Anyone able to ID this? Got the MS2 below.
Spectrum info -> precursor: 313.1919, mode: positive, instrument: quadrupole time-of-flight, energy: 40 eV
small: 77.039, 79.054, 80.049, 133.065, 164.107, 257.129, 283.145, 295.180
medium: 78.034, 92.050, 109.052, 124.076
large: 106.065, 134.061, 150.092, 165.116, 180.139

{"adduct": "[M+H]+", "formula": "C19H24N2O2", "smiles": "COc1ccc(C(C)(C)C)cc1NC(=O)CCc1cccnc1"}
